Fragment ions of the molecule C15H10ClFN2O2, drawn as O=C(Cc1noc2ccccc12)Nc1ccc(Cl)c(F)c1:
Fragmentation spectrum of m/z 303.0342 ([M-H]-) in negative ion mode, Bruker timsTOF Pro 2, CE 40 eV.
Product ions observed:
102.035;15
118.030;20
131.037;10
132.046;100
303.031;4
